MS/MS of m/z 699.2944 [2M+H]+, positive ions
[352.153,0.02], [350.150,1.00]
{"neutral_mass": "349.1426", "formula": "C20H19N3O3", "instrument": "Bruker timsTOF Pro 2", "collision_energy": "20 eV", "ccs": "250.1"}
